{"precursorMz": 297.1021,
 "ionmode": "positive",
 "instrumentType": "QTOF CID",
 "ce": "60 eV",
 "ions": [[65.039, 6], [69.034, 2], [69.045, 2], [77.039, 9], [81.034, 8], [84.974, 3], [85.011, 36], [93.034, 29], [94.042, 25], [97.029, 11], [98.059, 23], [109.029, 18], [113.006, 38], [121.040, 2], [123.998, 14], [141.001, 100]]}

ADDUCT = [M+H]+
FORMULA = C12H16N4O3S
GROUPS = aniline nitrogen; sulfonamide; benzene ring
SMILES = Cc1nn[nH]c1NS(=O)(=O)c1ccc(OC(C)C)cc1
